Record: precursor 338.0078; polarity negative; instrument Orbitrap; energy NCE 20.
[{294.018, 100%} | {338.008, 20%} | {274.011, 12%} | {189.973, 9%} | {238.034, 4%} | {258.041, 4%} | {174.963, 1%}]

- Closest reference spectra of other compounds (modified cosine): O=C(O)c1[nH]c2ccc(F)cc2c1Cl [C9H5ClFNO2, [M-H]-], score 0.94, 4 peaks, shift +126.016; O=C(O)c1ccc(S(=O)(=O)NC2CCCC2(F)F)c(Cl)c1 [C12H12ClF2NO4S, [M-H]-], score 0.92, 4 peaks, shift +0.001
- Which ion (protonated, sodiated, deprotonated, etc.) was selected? [M-H]-
- Formula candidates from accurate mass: C10H11FNO9P (-1.4 ppm), C12H12ClF2NO4S (+2.1 ppm), C18H4F3NO3 (+2.2 ppm), C9H11Cl2N5O5 (+4.0 ppm); 57 CHNOPSFCl formulas within 5 ppm
- Neutral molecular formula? C12H12ClF2NO4S
- Parent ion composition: C12H11ClF2NO4S-
- What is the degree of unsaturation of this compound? 6
- Key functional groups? carboxylic acid, sulfonamide, benzene ring, aryl chloride
- Tentative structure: O=C(O)c1ccc(S(=O)(=O)NC2CCC(F)(F)C2)c(Cl)c1
